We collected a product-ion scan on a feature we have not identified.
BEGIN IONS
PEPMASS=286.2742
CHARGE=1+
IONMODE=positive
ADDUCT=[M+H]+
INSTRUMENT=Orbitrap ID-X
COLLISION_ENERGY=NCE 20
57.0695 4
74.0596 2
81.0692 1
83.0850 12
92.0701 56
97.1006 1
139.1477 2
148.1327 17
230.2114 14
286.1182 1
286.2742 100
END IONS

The [M+H]+ assignment implies a neutral mass of 286.2742 - 1.0073 = 285.2669 Da.
A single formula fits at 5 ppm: C17H35NO2 (+0.5 ppm; RDBE 1).
Diagnostic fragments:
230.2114 C13H28NO2+, loss of butene (C4H8)
148.1327 C7H18NO2+, loss of C10H18
92.0701 C3H10NO2+, loss of C14H26
83.0850 C6H11+, loss of C11H25NO2
57.0695 C4H9+, loss of C13H27NO2; butyl cation
Candidate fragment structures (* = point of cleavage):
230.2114 *NCC(O)COC1CC(C)CCC1C(C)C
148.1327 *OCC(O)CNC(C)(C)C
92.0701 *NCC(O)CO*
83.0850 *CCC(*)C(C)C
Final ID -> CC1CCC(C(C)C)C(OCC(O)CNC(C)(C)C)C1 | C17H35NO2
